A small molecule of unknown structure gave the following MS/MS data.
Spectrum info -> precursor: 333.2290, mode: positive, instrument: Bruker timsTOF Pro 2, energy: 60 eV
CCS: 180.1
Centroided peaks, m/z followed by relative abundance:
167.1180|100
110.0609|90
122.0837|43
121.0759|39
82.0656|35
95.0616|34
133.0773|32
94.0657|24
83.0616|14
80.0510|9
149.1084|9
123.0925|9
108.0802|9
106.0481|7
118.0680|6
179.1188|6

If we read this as [M+H]+, the neutral should be 333.2290 - 1.0073 = 332.2217 Da.
At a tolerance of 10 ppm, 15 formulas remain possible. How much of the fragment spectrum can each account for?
C11H28N10S -0.6 ppm, 92%
C18H28N4O2 +1.5 ppm, 99%
C15H29FN4O3 -1.9 ppm, 90%
C16H33N2O3P -3.5 ppm, 87%
C11H25FN10O +6.1 ppm, 97%
Record: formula C18H28N4O2; mass accuracy +1.5 ppm; RDBE 7; chosen by fragment support.
Explaining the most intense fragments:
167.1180 C9H15N2O+, loss of C9H14N2O
133.0773 C8H9N2+, loss of C10H20N2O2
122.0837 C7H10N2+, loss of C11H19N2O2
121.0759 C7H9N2+, loss of C11H20N2O2
110.0609 C6H8NO+, loss of C12H21N3O
95.0616 C5H7N2+, loss of C13H22N2O2
94.0657 C6H8N+, loss of C12H21N3O2
83.0616 C4H7N2+, loss of C14H22N2O2
82.0656 C5H8N+, loss of C13H21N3O2
Fragment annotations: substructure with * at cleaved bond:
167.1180 *CNCc1c(CC)noc1CC
95.0616 *C(*)c1ccnn1C
83.0616 *c1ccnn1C
Compound: [(3,5-diethyl-1,2-oxazol-4-yl)methyl]({[(2R,3S)-2-(1-methyl-1H-pyrazol-5-yl)oxan-3-yl]methyl})amine. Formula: C18H28N4O2. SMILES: C(C)c1onc(CC)c1CNCC1CCCOC1c1ccnn1C.
